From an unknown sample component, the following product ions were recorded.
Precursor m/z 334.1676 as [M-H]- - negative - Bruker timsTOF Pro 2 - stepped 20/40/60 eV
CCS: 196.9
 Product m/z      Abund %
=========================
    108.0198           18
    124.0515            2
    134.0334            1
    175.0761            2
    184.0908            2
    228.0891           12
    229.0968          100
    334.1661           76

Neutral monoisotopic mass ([M-H]-): 334.1676 + 1.0073 = 335.1749 Da
Formula: C19H21N5O, +0.8 ppm, RDBE 12 (one of 28 candidates at 10 ppm).
Breaking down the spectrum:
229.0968 C11H11N5O-, loss of C8H9
228.0891 C11H10N5O-, loss of C8H10
108.0198 C4H2N3O-, loss of C15H18N2
Product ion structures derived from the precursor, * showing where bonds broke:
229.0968 *n1cc(NC(=O)c2cn(C)nc2C2CC2)cn1
228.0891 *n1cc(NC(=O)c2cn(C)nc2C2CC2)cn1
108.0198 *C(=O)Nc1cnn(*)c1
Structure: CC(c1ccccc1)n1cc(NC(=O)c2cn(C)nc2C2CC2)cn1 (C19H21N5O).
